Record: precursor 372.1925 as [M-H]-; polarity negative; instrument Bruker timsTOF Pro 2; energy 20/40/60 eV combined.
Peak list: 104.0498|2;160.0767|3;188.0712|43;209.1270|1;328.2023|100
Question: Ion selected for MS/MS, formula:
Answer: C20H26N3O4-
Question: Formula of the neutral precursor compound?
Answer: C20H27N3O4
Question: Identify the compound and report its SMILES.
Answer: CCN1CCCC1CN1CC(C(=O)NC(C(=O)O)c2ccccc2)CC1=O
